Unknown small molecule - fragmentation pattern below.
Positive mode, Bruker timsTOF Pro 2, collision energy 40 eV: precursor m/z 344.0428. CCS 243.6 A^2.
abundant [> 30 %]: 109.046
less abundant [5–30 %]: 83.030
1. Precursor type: [M+H]+
2. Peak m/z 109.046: C7H6F+
3. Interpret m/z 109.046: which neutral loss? C7H9NO4S2
4. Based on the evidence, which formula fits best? C14H14FNO4S2
5. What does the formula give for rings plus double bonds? 8
6. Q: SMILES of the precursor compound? COC(=O)c1cc(S(=O)(=O)N(C)Cc2cccc(F)c2)cs1
